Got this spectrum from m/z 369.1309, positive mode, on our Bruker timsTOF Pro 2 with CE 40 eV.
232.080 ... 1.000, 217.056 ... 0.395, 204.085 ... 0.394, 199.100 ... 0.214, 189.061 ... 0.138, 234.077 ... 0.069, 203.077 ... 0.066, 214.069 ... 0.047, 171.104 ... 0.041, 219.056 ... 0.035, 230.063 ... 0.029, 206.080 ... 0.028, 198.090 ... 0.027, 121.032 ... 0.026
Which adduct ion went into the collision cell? [M+H]+. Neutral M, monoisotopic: 368.1228. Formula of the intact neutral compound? C17H24N2O3S2. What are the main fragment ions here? 232.080 C13H14NOS+, 217.056 C12H11NOS+, 204.085 C12H14NS+, 203.077 C12H13NS+, 189.061 C11H11NS+. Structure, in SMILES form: Cc1sc(-n2c(C)ccc2C)c(C(=O)NCCCS(C)(=O)=O)c1C.
